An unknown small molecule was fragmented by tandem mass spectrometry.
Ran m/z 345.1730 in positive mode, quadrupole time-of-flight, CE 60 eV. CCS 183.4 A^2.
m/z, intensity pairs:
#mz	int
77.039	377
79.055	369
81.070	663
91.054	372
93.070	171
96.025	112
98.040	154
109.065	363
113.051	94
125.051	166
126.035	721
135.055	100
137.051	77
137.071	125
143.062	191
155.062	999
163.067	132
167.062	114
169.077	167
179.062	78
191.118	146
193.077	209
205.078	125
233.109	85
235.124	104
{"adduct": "[M+H]+", "formula": "C18H21FN4O2", "smiles": "OCc1cc(N2CC3CCCC3(c3nnc(C4CC4)o3)C2)ncc1F"}
